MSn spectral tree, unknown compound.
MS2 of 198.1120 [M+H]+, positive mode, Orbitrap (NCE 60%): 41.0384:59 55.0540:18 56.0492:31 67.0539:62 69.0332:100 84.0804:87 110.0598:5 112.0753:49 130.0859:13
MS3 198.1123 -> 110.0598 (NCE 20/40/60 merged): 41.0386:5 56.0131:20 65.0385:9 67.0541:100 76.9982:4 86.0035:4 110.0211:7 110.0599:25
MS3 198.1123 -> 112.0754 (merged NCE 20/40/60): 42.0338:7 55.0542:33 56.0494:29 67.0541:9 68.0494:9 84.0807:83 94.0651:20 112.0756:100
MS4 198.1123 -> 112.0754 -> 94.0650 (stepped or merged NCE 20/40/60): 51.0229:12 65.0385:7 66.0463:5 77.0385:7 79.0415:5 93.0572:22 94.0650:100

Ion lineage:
C10H16NO3+ -(C4H8O2)-> C6H8NO+
C10H16NO3+ -(C4H6O2)-> C6H10NO+ -(H2O)-> C6H8N+
Formula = C10H15NO3
Smiles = O=C(O)C1CCN(C(=O)C2CC2)CC1
